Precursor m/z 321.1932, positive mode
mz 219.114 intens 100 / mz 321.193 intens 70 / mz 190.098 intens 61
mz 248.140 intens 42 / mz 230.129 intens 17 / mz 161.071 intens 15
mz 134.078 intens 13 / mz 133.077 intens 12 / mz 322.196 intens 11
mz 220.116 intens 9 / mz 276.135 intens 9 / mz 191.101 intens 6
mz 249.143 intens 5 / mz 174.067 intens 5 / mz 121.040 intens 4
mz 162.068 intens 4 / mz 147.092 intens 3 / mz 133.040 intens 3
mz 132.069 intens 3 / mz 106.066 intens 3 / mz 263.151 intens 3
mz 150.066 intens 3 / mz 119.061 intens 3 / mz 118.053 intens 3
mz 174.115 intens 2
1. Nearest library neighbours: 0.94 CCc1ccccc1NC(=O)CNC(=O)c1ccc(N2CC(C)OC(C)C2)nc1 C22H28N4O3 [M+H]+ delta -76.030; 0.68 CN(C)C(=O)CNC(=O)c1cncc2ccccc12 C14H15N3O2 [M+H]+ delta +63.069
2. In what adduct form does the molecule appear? [M+H]+
3. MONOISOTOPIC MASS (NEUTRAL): 320.1848
4. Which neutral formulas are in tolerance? C13H25FN4O4 (-0.2 ppm), C9H24N10OS (+1.2 ppm), C16H24N4O3 (+3.4 ppm), C21H24N2O (-9.2 ppm); 19 CHNOPSFCl formulas within 10 ppm
5. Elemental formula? C16H24N4O3
6. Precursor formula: C16H25N4O3+
7. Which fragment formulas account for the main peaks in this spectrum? 248.140 C13H18N3O2+, 230.129 C13H16N3O+, 219.114 C12H15N2O2+, 190.098 C10H12N3O+, 161.071 C9H9N2O+
8. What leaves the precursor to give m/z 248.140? C3H7NO
9. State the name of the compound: 2-{[6-(2,6-dimethylmorpholin-4-yl)pyridin-3-yl]formamido}-N-ethylacetamide
10. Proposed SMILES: c1cc(C(=O)NCC(=O)NCC)cnc1N1CC(C)OC(C)C1
11. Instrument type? Bruker timsTOF Pro 2
12. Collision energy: 20/40/60 eV combined
13. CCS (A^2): 187.5
